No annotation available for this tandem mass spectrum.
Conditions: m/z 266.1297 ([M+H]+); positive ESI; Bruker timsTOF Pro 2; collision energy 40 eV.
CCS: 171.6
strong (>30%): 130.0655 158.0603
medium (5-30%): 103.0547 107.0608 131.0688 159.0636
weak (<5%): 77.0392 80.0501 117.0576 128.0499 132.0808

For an [M+H]+ ion, the uncharged species has mass 266.1297 - 1.0073 = 265.1224 Da.
13 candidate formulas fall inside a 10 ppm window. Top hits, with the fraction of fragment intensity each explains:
C13H16FN3O2 -0.9 ppm, 93%
C16H15N3O +3.4 ppm, 93%
C13H19N3OS -9.3 ppm, 93%
Candidate C16H15N3O preferred (+3.4 ppm, RDBE 11); candidates such as C13H16FN3O2 achieve the same coverage only with more heteroatom kinds.
Key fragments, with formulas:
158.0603 C10H8NO+, loss of C6H8N2
132.0808 C9H10N+, loss of C7H6N2O
130.0655 C9H8N+, loss of C7H8N2O
128.0499 C9H6N+, loss of C7H10N2O
107.0608 C6H7N2+, loss of C10H9NO
Assign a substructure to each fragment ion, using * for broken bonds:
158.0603 *C(=O)c1ccc2c(ccn2C)c1
132.0808 *c1ccc2c(ccn2C)c1
130.0655 *c1ccc2c(ccn2C)c1
128.0499 *c1ccc2c(ccn2C)c1
Conclusion: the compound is Cn1ccc2cc(C(=O)NCc3ccncc3)ccc21, formula C16H15N3O.
